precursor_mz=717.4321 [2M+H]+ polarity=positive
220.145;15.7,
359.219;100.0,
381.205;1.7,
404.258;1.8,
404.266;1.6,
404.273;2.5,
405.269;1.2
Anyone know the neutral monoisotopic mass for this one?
358.2117
Best-fit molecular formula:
C18H26N6O2
Formula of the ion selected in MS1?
C36H53N12O4+
Enter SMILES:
CCN1C(=O)CCC(CNC(=O)c2cc(C)n(C)n2)C1c1cnn(C)c1
Instrument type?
Bruker timsTOF Pro 2
Collision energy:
20 eV
Collision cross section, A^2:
284.2
